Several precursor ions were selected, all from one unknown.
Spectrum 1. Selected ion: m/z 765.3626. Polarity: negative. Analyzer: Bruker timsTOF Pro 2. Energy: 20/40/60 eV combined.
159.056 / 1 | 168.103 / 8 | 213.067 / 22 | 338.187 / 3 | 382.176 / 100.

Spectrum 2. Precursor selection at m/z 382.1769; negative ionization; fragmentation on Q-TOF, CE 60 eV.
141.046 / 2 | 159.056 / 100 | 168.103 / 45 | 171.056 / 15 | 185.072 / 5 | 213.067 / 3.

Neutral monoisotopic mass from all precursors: 383.1849 from 765.3626 as [2M-H]-; 383.1842 from 382.1769 as [M-H]-.
Formula	C21H25N3O4
Fragments	from the [2M-H]- precursor, 382.176 C21H24N3O4-, 213.067 C12H9N2O2-, 168.103 C9H14NO2-
Smiles	O=C(O)C1CC2CCCCC2N1C(=O)CCCc1nc2ccccc2c(=O)[nH]1
Name	1-[4-(4-oxo-3,4-dihydroquinazolin-2-yl)butanoyl]-octahydro-1H-indole-2-carboxylic acid
